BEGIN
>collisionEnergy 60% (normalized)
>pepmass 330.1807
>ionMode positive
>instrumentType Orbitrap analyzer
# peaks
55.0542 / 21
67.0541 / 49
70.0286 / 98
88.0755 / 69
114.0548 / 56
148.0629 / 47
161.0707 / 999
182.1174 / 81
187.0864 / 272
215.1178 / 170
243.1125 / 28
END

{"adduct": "[M+H]+", "formula": "C18H23N3O3", "smiles": "Cc1ccc2oc(N3CCC(C(=O)N4CCOCC4)CC3)nc2c1"}
